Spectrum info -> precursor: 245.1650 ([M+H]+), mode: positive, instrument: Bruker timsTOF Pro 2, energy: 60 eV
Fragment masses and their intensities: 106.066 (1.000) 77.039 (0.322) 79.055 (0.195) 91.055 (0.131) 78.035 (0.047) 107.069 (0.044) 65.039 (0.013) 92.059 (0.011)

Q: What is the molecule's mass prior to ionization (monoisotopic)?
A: 244.1576
Q: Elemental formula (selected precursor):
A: C15H21N2O+
Q: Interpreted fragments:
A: 106.066 C7H8N+, 79.055 C6H7+, 77.039 C6H5+
Q: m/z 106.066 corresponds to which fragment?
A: C7H8N+
Q: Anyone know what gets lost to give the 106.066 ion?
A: C8H13NO
Q: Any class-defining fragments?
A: 91.055 = benzyl/tropylium; 77.039 = phenyl
Q: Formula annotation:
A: C15H20N2O
Q: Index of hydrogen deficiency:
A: 7
Q: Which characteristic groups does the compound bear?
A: lactam; tertiary amine; benzene ring
Q: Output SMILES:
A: O=C1CN(CCCC2CC2)Cc2ccccc2N1
